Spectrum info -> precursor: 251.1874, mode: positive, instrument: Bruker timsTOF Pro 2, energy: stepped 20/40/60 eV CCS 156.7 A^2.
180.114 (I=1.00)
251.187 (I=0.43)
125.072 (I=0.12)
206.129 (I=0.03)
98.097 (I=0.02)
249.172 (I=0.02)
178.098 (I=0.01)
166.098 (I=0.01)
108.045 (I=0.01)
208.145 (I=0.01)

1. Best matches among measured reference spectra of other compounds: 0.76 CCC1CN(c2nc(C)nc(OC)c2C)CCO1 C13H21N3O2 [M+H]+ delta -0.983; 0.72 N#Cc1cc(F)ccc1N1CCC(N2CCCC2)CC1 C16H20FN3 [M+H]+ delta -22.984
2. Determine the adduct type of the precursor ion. [M+H]+
3. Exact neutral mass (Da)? 250.1794
4. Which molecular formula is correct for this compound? C13H22N4O
5. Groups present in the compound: methoxy; tertiary amine; piperazine; pyrimidine
6. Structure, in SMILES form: CCN1CCN(c2nc(C)nc(OC)c2C)CC1
7. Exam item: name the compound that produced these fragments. 4-(4-ethylpiperazin-1-yl)-6-methoxy-2,5-dimethylpyrimidine
